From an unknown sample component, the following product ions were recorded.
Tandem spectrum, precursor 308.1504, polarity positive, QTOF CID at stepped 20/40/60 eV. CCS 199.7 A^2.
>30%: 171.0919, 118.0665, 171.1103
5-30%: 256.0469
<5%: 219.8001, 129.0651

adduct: [M+H]+
formula: C17H17N5O
smiles: CC(NC(=O)Nc1ccncc1)c1nc(-c2ccccc2)c[nH]1
name: 3-[1-(4-phenyl-1H-imidazol-2-yl)ethyl]-1-(pyridin-4-yl)urea
